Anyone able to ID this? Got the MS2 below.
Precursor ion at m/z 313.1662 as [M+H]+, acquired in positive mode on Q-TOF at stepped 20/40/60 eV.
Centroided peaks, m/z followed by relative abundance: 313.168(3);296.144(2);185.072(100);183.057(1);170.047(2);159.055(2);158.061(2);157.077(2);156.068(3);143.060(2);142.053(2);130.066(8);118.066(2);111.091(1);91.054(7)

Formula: C17H20N4O2
Smiles: Cc1ccccc1-n1cc(C(=O)NC2CCC(C(N)=O)C2)cn1
Name: rac-N-[(1R,3S)-3-carbamoylcyclopentyl]-1-(2-methylphenyl)-1H-pyrazole-4-carboxamide
